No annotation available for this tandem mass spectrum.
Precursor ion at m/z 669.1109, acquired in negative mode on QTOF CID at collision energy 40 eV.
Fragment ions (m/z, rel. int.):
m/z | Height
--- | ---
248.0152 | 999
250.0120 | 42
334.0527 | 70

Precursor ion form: [2M-H]-. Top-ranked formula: C13H18ClNO5S. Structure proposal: C(=O)(O)CC(C)N(CC)S(=O)(=O)c1ccc(OC)c(Cl)c1.
